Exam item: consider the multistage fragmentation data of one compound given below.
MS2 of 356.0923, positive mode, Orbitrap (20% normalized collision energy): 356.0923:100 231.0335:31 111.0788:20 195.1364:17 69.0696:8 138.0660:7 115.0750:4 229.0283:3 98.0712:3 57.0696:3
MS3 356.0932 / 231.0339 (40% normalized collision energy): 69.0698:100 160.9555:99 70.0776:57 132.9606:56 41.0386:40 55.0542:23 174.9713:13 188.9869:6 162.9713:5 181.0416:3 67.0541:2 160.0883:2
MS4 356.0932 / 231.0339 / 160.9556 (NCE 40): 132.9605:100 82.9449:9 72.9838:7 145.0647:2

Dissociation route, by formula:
C16H20Cl2N3O2+, minus C5H7N3O gives C11H13Cl2O+, minus C5H10 gives C6H3Cl2O+
1. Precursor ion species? [M+H]+
2. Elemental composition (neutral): C16H19Cl2N3O2
3. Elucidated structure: Cc1nc(C)n(C(Oc2ccc(Cl)cc2Cl)C(=O)C(C)(C)C)n1
